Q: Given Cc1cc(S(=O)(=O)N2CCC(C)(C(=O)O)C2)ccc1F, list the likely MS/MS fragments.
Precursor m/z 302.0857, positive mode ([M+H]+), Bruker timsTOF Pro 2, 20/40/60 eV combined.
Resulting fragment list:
{"MZ": [82.065,83.029,89.038,109.045,137.051,173.007,256.081,258.079,284.075,302.085],
 "relInt": [5,22,2,100,7,24,76,6,2,2]}
CCS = 161.6
